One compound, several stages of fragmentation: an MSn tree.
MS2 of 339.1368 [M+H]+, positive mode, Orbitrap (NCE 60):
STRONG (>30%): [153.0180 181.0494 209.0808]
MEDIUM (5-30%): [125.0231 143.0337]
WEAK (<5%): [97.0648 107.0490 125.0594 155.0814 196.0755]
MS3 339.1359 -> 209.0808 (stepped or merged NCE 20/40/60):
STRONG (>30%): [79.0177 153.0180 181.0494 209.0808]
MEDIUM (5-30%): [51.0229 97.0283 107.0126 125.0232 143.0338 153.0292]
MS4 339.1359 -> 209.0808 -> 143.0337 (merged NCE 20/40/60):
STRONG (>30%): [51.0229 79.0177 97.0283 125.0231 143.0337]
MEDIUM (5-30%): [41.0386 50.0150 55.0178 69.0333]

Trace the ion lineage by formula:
C16H23N2O4S+ -(C5H10N2S)-> C11H13O4+
Formula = C16H22N2O4S
Smiles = CCOc1cc(C(=O)NC2=NCCS2)cc(OCC)c1OCC
